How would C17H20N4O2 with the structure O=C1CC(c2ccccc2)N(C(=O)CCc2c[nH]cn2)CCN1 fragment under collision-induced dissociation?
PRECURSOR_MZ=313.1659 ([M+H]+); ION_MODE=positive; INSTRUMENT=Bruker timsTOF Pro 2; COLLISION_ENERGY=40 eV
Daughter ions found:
[81.045]=73(C4H5N2+) [86.061]=2(C4H8NO+) [95.061]=35(C5H7N2+) [103.055]=10(C8H7+) [122.072]=8(C6H8N3+) [123.056]=100(C6H7N2O+) [131.050]=23(C9H7O+) [165.114]=10(C8H13N4+) [166.101]=5 [174.092]=20(C11H12NO+)
Collision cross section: 172.9
